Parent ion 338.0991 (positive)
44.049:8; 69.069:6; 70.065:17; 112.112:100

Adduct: [M+H]+
Candidate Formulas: C15H19N3O2S2 (-0.1 ppm), C7H12F5N7O3 (-1.1 ppm), C11H22ClF2NO4S (-2.3 ppm), C23H12FNO (+4.5 ppm); 44 CHNOPSFCl formulas within 5 ppm
Formula: C15H19N3O2S2
Smiles: CC1CCN(Cc2nnc(SCC(=O)c3cccs3)o2)CC1
Instrument: Orbitrap ID-X
Collision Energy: 60% (normalized)
